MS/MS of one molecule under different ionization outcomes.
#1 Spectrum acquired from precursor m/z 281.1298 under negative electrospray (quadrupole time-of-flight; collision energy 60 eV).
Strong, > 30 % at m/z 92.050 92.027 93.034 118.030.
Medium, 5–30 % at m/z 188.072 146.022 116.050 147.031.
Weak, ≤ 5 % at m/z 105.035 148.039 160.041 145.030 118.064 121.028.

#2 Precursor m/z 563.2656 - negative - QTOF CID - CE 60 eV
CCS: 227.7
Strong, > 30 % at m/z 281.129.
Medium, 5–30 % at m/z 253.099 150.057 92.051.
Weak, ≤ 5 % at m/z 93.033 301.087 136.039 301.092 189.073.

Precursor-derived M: 282.1371 from 281.1298 as [M-H]-; 282.1364 from 563.2656 as [2M-H]-.
FORMULA	C17H18N2O2
FRAGMENTS	from the [2M-H]- precursor, 281.129 C17H17N2O2-; 253.099 C15H13N2O2-; 150.057 C8H8NO2-; 93.033 C6H5O-; 92.051 C6H6N-
SMILES	O=C(c1cccc(O)c1)N1CCC(Nc2ccccc2)C1
NAME	3-[3-(phenylamino)pyrrolidine-1-carbonyl]phenol
